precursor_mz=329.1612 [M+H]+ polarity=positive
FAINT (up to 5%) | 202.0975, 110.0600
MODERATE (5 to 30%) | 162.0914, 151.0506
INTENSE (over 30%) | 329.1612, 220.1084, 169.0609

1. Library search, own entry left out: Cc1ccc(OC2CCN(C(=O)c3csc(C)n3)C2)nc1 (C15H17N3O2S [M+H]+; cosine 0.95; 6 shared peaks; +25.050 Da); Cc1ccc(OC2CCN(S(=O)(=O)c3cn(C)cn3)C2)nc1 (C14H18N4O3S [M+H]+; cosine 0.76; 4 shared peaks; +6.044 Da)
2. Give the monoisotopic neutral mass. 328.1535
3. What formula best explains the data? C17H20N4O3
4. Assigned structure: Cc1cccc(OC2CCN(C(=O)c3cc4n(n3)CCCO4)C2)n1
5. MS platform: Orbitrap ID-X
6. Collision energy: NCE 20
